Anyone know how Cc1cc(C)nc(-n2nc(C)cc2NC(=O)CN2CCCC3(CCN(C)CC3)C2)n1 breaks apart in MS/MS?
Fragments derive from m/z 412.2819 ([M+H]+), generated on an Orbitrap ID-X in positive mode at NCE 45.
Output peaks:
44.049; 7 / 124.112; 17 / 136.112; 14 / 138.127; 22 / 150.127; 39 / 152.143; 9 / 178.122; 40 / 181.170; 100 / 187.086; 2 / 204.124; 24 / 216.124; 4 / 244.119; 8
